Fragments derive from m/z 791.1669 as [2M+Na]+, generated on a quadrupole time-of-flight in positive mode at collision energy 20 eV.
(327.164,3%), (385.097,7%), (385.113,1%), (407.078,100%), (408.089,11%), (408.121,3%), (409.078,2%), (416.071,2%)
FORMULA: C18H16N4O4S
PRECURSOR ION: C36H32N8NaO8S2+
